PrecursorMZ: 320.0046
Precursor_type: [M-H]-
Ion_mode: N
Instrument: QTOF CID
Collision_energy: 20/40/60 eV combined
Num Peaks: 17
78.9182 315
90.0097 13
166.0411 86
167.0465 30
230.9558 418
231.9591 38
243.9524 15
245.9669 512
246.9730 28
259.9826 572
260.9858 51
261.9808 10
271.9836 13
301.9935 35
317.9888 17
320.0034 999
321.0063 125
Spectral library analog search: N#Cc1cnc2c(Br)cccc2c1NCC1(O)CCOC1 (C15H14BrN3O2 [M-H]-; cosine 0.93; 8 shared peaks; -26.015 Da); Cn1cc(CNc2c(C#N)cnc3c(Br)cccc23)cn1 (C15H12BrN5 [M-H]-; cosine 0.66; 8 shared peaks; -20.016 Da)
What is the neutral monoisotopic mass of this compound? 321.0113
Assigned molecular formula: C13H12BrN3O2
Diagnostic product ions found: 78.9182 = bromide
Structure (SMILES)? N#Cc1cnc2c(Br)cccc2c1NCC(O)CO
